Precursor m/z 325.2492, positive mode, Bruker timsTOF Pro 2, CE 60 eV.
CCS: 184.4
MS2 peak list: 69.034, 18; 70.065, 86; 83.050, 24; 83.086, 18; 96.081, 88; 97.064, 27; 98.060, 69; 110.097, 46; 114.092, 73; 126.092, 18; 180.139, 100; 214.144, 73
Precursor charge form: [M+H]+. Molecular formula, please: C18H32N2O3. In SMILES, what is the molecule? COC1(CO)CCN(C(=O)C2CCN(C3CCCCC3)C2)CC1.
